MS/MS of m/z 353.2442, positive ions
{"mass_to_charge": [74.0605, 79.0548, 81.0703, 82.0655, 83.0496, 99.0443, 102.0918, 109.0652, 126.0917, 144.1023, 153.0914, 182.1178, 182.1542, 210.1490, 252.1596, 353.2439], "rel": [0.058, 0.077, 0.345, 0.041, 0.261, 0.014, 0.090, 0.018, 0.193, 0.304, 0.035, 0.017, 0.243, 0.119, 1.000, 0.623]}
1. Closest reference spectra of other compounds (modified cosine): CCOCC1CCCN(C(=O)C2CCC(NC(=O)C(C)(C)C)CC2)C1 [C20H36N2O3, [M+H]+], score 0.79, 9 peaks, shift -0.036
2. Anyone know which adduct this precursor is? [M+H]+
3. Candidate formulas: C20H28N6 (-1.8 ppm), C19H32N2O4 (+2.0 ppm), C17H37O5P (-2.7 ppm); 25 CHNOPSFCl formulas within 10 ppm
4. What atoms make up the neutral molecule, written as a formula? C19H32N2O4
5. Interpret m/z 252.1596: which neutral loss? C5H11NO
6. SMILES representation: C1CC(NC(=O)C(C)(C)C)CCC1C(=O)N1CCOC2(CCOC2)C1
7. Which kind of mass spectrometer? Bruker timsTOF Pro 2
8. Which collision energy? 20/40/60 eV combined
9. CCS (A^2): 196.5
